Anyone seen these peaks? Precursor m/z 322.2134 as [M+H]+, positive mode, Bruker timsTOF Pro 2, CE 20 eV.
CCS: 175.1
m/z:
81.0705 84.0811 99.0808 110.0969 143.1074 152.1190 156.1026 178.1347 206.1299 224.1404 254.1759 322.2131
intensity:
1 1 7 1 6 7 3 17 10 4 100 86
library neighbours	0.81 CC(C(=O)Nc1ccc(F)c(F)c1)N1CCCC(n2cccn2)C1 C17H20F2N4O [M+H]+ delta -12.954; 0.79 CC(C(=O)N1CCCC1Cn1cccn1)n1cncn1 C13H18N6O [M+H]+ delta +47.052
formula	C17H27N3O3
groups	amide, pyrrolidine, pyrazole
smiles	CC(OCC1CCCCO1)C(=O)N1CCCC1Cn1cccn1
